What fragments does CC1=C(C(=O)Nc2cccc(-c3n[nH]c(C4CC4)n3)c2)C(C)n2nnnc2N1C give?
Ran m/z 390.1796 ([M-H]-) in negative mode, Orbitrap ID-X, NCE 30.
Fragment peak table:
134.0611, int 5
164.0936, int 100 C7H10N5-
199.0982, int 5 C11H11N4-
225.0782, int 8 C12H9N4O-
291.1255, int 4 C17H15N4O-
